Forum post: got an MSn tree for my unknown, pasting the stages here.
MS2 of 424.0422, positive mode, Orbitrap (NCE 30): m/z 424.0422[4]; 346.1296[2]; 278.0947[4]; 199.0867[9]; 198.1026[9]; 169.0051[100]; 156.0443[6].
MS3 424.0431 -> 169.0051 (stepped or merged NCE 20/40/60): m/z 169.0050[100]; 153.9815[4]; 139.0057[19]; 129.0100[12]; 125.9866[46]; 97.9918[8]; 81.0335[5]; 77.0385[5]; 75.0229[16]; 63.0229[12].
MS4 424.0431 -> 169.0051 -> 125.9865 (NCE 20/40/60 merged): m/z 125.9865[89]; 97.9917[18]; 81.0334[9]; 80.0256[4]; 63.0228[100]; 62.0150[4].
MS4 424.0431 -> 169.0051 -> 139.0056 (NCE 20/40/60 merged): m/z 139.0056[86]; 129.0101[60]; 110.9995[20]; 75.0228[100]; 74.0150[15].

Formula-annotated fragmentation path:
C18H20BrClN3O2+ -(C10H14BrN3)-> C8H6ClO2+ -(C2H3O)-> C6H3ClO+
Determine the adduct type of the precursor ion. [M+H]+
Which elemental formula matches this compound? C18H19BrClN3O2
Deduced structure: COc1ccc(Cl)cc1C(=O)N1C2CCC1CC(n1cc(Br)cn1)C2
